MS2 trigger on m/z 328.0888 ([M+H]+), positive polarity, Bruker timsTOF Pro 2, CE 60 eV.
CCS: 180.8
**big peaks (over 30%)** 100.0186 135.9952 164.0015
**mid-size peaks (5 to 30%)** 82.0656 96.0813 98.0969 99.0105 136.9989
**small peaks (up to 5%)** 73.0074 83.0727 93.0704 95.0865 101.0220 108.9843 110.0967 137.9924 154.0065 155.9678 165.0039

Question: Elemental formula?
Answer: C14H18ClN3O2S
Question: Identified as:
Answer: 4-{[2-(aminomethyl)-3-methylpiperidin-1-yl]sulfonyl}-2-chlorobenzonitrile
Question: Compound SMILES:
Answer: c1(C#N)ccc(S(=O)(=O)N2CCCC(C)C2CN)cc1Cl
